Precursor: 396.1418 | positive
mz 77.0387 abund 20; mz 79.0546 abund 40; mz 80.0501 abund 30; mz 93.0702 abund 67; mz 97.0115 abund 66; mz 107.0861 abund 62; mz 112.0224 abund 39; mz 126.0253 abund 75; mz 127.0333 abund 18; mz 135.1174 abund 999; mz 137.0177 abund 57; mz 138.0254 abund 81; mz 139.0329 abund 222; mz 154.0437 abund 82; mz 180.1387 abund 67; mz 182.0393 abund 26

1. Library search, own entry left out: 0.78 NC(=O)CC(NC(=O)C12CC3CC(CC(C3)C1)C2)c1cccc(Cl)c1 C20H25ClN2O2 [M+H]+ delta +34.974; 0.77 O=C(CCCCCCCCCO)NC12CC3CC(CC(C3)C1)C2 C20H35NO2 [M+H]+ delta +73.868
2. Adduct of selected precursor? [M+H]+
3. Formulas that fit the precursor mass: C18H25N3O3S2 (+2.0 ppm), C18H28ClF2NS2 (+6.4 ppm), C19H15F2N7O (+9.9 ppm); 132 CHNOPSFCl formulas within 10 ppm
4. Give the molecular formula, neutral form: C18H25N3O3S2
5. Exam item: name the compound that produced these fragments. N-[5-(adamantane-1-carbonyl)-4H,5H,6H,7H-[1,3]thiazolo[5,4-c]pyridin-2-yl]methanesulfonamide
6. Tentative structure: C1C2CC3CC(C2)CC1(C(=O)N1CCc2nc(NS(C)(=O)=O)sc2C1)C3
7. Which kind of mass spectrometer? Bruker timsTOF Pro 2
8. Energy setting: 60 eV
9. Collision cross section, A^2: 201.1
